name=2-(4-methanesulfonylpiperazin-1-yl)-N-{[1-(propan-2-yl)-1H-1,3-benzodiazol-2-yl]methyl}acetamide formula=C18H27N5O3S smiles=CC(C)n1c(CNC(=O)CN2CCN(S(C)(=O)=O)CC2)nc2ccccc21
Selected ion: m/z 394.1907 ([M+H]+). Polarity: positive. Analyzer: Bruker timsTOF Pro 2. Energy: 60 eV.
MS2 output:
30-100% at m/z 177.0701,97.0770,131.0612.
5-30% at m/z 146.0722,119.0617,83.0613,188.0826,173.1084.
0-5% at m/z 99.0917,82.0531.
